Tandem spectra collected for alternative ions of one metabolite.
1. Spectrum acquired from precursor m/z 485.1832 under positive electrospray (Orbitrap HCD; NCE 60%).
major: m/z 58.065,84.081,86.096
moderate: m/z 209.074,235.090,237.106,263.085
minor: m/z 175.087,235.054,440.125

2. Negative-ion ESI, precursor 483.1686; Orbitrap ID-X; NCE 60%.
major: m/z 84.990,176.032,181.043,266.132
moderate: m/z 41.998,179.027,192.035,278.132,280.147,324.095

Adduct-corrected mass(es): 484.1759 from 485.1832 as [M+H]+, 484.1759 from 483.1686 as [M-H]-.
{"formula": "C22H27F3N4O3S", "fragments": "from the [M-H]- precursor, 41.998 CNO-", "smiles": "CN(C)CCCn1c2c(c(SCC(=O)Nc3ccc(OC(F)(F)F)cc3)nc1=O)CCCC2"}
